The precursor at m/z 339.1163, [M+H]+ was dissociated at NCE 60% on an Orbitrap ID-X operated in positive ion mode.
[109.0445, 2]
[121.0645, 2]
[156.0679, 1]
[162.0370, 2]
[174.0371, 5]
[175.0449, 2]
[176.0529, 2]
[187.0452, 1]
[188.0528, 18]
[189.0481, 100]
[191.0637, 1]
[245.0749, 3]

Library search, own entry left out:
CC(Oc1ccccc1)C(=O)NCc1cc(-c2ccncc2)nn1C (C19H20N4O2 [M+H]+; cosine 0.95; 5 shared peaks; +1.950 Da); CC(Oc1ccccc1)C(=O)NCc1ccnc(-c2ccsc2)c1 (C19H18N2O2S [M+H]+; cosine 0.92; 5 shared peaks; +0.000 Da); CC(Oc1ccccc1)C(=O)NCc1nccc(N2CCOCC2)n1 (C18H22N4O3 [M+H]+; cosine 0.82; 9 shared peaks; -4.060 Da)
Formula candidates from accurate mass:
C19H18N2O2S (+0.4 ppm), C11H22F3O6P (-4.7 ppm), C21H19ClO2 (+4.9 ppm); 41 CHNOPSFCl formulas within 5 ppm
Which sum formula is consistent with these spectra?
C19H18N2O2S
What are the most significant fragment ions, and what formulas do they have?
245.0749 C13H13N2OS+; 189.0481 C10H9N2S+; 174.0371 C10H8NS+
Annotated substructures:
amide; benzene ring; pyridine; thiophene
Structure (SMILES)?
CC(Oc1ccccc1)C(=O)NCc1cncc(-c2cccs2)c1
